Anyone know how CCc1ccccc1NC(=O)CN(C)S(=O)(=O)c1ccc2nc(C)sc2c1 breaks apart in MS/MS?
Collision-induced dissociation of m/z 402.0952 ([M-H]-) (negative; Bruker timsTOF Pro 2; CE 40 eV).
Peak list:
HIGH (30-100%) at m/z 148.0225 / 211.9847 / 241.0111.
MID (5-30%) at m/z 177.0494.
LOW (0-5%) at m/z 164.0168 / 191.1188 / 267.0965.
